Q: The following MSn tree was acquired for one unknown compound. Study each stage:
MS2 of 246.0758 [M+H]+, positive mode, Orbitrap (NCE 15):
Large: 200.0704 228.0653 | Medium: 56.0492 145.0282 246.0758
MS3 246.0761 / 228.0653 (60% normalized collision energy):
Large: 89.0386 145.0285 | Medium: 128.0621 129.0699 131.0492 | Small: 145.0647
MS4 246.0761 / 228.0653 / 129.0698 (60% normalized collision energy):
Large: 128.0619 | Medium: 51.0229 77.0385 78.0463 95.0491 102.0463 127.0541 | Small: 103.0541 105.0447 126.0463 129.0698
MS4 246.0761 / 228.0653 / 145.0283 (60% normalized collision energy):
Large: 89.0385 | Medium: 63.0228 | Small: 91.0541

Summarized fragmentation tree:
C13H12NO4+, minus H2O gives C13H10NO3+, minus C4H5NO gives C9H5O2+
formula: C13H11NO4
smiles: O=C(NC1(C(=O)O)CC1)c1cc2ccccc2o1
